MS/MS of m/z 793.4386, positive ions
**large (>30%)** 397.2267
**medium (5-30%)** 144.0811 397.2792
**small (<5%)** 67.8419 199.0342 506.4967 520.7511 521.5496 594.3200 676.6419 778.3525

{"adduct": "[2M+H]+", "neutral_mass": "396.2161", "formula": "C22H28N4O3", "precursor_ion": "C44H57N8O6+", "groups": "amide, lactam, benzene ring, indole", "smiles": "Cc1cn(CC(=O)N(CCNC(=O)C2CCC(=O)N2C)C2CC2)c2ccccc12", "instrument": "Bruker timsTOF Pro 2", "collision_energy": "40 eV", "ccs": "281.1"}
